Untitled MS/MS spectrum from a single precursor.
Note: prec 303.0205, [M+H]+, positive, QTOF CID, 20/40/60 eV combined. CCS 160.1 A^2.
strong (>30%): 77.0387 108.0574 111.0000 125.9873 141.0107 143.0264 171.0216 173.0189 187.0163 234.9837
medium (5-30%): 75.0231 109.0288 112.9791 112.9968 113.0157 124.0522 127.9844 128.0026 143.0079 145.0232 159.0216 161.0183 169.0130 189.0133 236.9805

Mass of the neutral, [M+H]+ basis: 303.0205 - 1.0073 = 302.0132 Da
Elemental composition C11H11ClN2O4S (+1.4 ppm, RDBE 7), picked from 77 formulas within 10 ppm.
Taking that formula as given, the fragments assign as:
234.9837 C8H8ClO4S+, loss of C3H4N2
143.0264 C7H8ClO+, loss of C4H4N2O3S
141.0107 C7H6ClO+, loss of C4H6N2O3S
111.0000 C6H4Cl+, loss of C5H8N2O4S
77.0387 C6H5+, loss of C5H7ClN2O4S; phenyl
Identity: 1-(4-chloro-2,5-dimethoxybenzenesulfonyl)-1H-pyrazole, C11H11ClN2O4S, structure COc1cc(S(=O)(=O)n2cccn2)c(OC)cc1Cl.
